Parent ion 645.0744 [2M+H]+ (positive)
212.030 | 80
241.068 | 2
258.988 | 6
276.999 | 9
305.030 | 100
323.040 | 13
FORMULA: C15H14O4S2
SMILES: c1cc(S(=O)(=O)CC)ccc1Sc1ccccc1C(=O)O
INSTRUMENT: Bruker timsTOF Pro 2
COLLISION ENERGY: 20/40/60 eV combined
CCS: 226.7
